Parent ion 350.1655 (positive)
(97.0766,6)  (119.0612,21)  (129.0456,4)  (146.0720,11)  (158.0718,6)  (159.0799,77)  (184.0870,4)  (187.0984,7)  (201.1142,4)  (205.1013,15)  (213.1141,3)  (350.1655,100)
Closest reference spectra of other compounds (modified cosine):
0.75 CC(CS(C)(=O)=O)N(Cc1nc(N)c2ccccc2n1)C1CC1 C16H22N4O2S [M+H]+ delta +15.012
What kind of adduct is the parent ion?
[M+H]+
Monoisotopic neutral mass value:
349.1572
Which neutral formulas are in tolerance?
C15H28ClN3O2S (-2.4 ppm), C16H23N5O2S (+2.8 ppm), C10H25F2N5O4S (-3.7 ppm), C13H24F5N3S (-8.3 ppm), C14H22F3N5S (+9.8 ppm); 52 CHNOPSFCl formulas within 10 ppm
Which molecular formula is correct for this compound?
C16H23N5O2S
Determine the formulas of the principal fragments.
213.1141 C12H13N4+, 201.1142 C11H13N4+, 187.0984 C10H11N4+, 184.0870 C11H10N3+, 158.0718 C9H8N3+, 146.0720 C8H8N3+, 129.0456 C8H5N2+, 97.0766 C5H9N2+
Inferred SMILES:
CCCS(=O)(=O)N1CCN(Cc2nc(N)c3ccccc3n2)CC1
Instrument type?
Bruker timsTOF Pro 2
Collision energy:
stepped 20/40/60 eV
CCS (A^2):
178.4
